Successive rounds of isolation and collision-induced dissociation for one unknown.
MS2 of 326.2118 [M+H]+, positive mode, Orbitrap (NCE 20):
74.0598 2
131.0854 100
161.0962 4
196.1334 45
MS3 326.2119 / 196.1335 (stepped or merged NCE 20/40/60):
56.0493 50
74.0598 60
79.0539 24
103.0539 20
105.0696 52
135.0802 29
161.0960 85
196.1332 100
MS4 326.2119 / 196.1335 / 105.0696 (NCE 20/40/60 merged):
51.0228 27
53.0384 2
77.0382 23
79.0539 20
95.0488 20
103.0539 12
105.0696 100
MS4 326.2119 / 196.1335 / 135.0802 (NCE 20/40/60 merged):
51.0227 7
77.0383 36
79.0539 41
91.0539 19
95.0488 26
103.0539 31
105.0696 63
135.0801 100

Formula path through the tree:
C21H28NO2+, minus C10H10 gives C11H18NO2+, minus C3H9NO2 gives C8H9+
C21H28NO2+, minus C10H10 gives C11H18NO2+, minus C2H7NO gives C9H11O+
FORMULA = C21H27NO2
SMILES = CCc1ccccc1OCC(O)CNC1CCCc2ccccc21
